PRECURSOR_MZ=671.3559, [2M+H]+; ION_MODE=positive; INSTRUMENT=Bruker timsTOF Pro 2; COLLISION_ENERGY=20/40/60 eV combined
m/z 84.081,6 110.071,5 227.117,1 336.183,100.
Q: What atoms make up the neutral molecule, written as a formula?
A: C19H21N5O
Q: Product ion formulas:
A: 336.183 C19H22N5O+, 110.071 C5H8N3+, 84.081 C5H10N+
Q: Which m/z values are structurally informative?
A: 84.081 = tetrahydropyridinium (piperidine type)
Q: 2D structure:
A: c1(NC2CCN(C(=O)Cc3ccc(C#N)cc3)CC2)ccc(C)nn1
